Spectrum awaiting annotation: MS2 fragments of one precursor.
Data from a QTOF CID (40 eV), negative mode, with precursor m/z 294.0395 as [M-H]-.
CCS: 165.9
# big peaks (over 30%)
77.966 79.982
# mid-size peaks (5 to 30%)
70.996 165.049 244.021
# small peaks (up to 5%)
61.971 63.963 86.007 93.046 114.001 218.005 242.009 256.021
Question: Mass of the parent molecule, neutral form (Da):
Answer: 295.0461
Question: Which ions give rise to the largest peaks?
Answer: 244.021 C8H10N3O2S2-, 218.005 C6H8N3O2S2-, 165.049 C8H9N2S-, 79.982 H2NO2S-, 77.966 NO2S-
Question: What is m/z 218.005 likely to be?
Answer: C6H8N3O2S2-
Question: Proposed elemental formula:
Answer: C9H14FN3O3S2
Question: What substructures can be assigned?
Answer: alcohol, aniline nitrogen, sulfonamide, pyrrolidine, thiazole
Question: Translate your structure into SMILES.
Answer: C1C(F)CN(c2nc(C)c(S(N)(=O)=O)s2)C1CO
